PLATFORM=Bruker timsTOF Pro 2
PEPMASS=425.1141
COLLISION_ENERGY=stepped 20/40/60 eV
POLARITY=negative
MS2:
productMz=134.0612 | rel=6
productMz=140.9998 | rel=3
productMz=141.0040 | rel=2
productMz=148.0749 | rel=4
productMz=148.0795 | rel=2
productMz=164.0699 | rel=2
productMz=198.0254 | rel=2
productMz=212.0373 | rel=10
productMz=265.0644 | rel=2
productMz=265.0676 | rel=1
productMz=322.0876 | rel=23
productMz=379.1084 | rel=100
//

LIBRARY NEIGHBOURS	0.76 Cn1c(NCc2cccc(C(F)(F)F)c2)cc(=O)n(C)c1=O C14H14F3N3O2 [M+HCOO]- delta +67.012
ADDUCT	[M+HCOO]-
CANDIDATE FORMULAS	C16H20N4O5S (+1.2 ppm), C13H24ClF3N2O3S (+2.8 ppm), C13H27ClF2N2O2S2 (-3.0 ppm), C14H22F5O4P (-4.4 ppm), C13H24N4O5S2 (-7.7 ppm); 147 CHNOPSFCl formulas within 10 ppm
FORMULA	C16H20N4O5S
FRAGMENTS	379.1084 C16H19N4O5S-; 322.0876 C14H16N3O4S-; 212.0373 C9H10NO3S-; 134.0612 C8H8NO-
NEUTRAL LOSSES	CH2O2 (formic acid from the adduct) to 379.1084
GROUPS	amide; methoxy; sulfonamide; benzene ring; pyrrolidine
SMILES	CNC(=O)c1ccc(S(=O)(=O)N2CC(OC)CC2c2nc(C)no2)cc1
